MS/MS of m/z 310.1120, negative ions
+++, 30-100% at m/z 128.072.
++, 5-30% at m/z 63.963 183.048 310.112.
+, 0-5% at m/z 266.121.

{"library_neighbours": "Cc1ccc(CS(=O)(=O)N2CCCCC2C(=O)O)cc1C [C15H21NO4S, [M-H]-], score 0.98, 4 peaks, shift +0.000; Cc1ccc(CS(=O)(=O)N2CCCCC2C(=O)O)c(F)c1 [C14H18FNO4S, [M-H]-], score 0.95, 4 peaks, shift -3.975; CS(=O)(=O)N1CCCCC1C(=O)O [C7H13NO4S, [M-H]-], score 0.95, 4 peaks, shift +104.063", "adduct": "[M-H]-", "neutral_mass": "311.1191", "candidate_formulas": "C15H21NO4S (+0.5 ppm), C10H19ClF5N3 (+1.6 ppm), C10H22ClN5O2S (+3.2 ppm), C16H17N5S (-3.8 ppm), C13H24ClFNO2P (-7.9 ppm); 35 CHNOPSFCl formulas within 10 ppm", "formula": "C15H21NO4S", "precursor_ion": "C15H20NO4S-", "fragments": "183.048 C9H11O2S-, 128.072 C6H10NO2-, 63.963 O2S-", "smiles": "CCc1ccc(CS(=O)(=O)N2CCCCC2C(=O)O)cc1", "name": "(2S)-1-[(4-ethylphenyl)methanesulfonyl]piperidine-2-carboxylic acid", "instrument": "Bruker timsTOF Pro 2", "collision_energy": "stepped 20/40/60 eV", "ccs": "174.3"}
